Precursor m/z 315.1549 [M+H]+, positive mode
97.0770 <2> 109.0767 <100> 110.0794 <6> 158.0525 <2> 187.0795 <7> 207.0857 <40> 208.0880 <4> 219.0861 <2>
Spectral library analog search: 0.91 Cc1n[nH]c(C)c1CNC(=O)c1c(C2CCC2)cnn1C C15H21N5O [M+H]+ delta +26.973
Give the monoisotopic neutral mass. 314.1467
Formula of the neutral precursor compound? C13H17F3N6
Major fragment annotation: 207.0857 C7H10F3N4+; 187.0795 C7H9F2N4+; 109.0767 C6H9N2+
Which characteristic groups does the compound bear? imidazole, pyrimidine, trifluoromethyl
Structure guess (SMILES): Cc1nc(CNc2nc(N(C)C)cc(C(F)(F)F)n2)[nH]c1C
Which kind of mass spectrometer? Bruker timsTOF Pro 2
CE: 40 eV
Collision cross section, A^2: 169.8
